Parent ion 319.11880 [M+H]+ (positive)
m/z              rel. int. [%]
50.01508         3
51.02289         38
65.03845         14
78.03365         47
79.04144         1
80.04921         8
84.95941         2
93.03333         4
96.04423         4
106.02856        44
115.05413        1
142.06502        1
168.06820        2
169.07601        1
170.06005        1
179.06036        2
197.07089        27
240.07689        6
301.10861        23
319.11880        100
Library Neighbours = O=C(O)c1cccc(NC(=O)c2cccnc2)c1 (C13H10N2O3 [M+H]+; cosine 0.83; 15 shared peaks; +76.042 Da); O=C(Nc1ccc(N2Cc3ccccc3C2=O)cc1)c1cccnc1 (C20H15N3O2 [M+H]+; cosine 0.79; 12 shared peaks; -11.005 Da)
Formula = C18H14N4O2
Neutral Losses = H2O (water) to 301.10861
Groups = amide, benzene ring, pyridine
Smiles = O=C(Nc1ccccc1NC(=O)c1cccnc1)c1cccnc1
Instrument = Orbitrap ID-X, MSn scans merged into one pseudo-MS2
Collision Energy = stepped or merged NCE 20/40/45/60
